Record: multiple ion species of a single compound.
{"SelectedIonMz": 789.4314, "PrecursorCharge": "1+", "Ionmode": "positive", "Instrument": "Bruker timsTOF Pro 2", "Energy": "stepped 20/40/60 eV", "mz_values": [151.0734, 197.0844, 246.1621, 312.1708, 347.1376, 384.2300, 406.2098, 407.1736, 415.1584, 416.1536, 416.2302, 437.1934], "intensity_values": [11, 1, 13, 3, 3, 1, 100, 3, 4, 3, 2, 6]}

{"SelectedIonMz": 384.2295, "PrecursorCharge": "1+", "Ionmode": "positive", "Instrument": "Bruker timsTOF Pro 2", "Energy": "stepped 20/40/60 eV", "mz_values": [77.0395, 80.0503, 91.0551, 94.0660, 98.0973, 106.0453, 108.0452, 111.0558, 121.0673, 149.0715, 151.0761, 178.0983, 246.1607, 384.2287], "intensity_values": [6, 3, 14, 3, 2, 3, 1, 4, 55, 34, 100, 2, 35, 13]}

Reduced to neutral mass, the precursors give 383.2211 from 789.4314 as [2M+Na]+; 383.2222 from 384.2295 as [M+H]+.
1. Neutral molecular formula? C22H29N3O3
2. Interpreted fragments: from the [M+H]+ precursor, 246.1607 C14H20N3O+; 151.0761 C9H11O2+; 149.0715 C8H9N2O+; 121.0673 C8H9O+; 91.0551 C7H7+
3. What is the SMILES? COc1ccc(CN(CC2CCC2)C(=O)C2CC2c2cnn(C)c2)c(OC)c1
